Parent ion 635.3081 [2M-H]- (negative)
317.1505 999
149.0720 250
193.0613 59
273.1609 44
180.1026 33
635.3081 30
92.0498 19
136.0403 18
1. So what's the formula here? C17H22N2O4
2. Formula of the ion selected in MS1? C34H43N4O8-
3. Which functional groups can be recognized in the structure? carboxylic acid; amide; benzene ring
4. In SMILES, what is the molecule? O=C(CCC1CCCC1)NCC(=O)Nc1cccc(C(=O)O)c1
5. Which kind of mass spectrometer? Bruker timsTOF Pro 2
6. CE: 20/40/60 eV combined
7. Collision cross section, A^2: 245.7
